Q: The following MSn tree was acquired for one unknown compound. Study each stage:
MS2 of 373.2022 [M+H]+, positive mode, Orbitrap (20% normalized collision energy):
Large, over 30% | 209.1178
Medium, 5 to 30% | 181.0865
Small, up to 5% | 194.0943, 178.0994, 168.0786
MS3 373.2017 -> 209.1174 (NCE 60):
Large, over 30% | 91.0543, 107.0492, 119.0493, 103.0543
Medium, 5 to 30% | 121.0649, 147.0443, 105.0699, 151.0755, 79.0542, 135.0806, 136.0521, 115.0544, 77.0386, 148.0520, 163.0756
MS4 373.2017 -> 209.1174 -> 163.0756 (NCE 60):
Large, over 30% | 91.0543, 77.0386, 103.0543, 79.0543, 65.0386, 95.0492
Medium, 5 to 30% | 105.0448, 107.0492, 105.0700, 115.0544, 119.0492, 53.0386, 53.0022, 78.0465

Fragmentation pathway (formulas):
C22H29O5+ -(C10H12O2)-> C12H17O3+ -(C2H6O)-> C10H11O2+
Give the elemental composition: C22H28O5. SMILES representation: C=CCc1ccc(OC(C)Cc2cc(OC)c(OC)c(OC)c2)c(OC)c1.
